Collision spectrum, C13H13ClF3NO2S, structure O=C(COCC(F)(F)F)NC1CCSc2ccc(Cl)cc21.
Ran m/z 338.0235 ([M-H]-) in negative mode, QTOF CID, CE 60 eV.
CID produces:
169.984(1000), 142.972(972), 167.968(654) <C7H3ClNS->, 79.000(312) <C2HF2O->, 68.996(291) <CF3->, 132.999(285) <C7H3NS->
133.003(70)
CCS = 170.6
